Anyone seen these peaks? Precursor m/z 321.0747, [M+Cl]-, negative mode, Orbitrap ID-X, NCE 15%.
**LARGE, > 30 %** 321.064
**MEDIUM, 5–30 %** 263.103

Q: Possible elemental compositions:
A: C9H14F4N4O2 (0.0 ppm), C13H18O7 (+0.2 ppm), C9H15ClN8O (-1.5 ppm), C10H18F3N2O2P (-1.7 ppm), C14H14N4O3 (-4.5 ppm); 19 CHNOPSFCl formulas within 5 ppm
Q: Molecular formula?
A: C13H18O7
